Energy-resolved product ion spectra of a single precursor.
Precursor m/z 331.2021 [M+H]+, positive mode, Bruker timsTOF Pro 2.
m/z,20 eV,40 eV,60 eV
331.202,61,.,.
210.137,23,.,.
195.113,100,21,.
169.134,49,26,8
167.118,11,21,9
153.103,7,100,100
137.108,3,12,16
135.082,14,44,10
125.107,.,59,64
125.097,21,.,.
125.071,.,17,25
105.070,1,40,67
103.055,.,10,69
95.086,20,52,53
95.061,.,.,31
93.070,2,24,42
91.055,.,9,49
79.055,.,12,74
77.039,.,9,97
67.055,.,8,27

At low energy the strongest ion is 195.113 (C10H15N2O2+), but at high energy 153.103 (C8H13N2O+) outgrows it.
FORMULA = C19H26N2O3
SMILES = CCc1ccccc1OCc1nc(C2(COC)CCCCC2)no1
NAME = 5-[(2-ethylphenoxy)methyl]-3-[1-(methoxymethyl)cyclohexyl]-1,2,4-oxadiazole
